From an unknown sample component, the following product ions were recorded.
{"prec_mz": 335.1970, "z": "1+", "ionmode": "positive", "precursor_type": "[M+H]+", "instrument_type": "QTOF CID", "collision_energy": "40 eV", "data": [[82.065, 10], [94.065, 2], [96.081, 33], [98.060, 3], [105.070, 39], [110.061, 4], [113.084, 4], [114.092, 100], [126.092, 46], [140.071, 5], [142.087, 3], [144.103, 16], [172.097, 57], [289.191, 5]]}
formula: C18H26N2O4
smiles: COCC1(C(=O)O)CCCN1CC(=O)N(C)Cc1ccccc1C
